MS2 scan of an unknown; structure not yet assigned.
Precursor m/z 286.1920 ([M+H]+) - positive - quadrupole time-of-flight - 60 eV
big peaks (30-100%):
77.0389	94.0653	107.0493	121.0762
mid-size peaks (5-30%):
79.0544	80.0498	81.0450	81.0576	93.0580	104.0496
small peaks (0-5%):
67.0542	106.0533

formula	C17H23N3O
groups	phenol, secondary amine, benzene ring, pyrazole
smiles	CC(C)n1ncc2c1C(NCc1ccc(O)cc1)CCC2
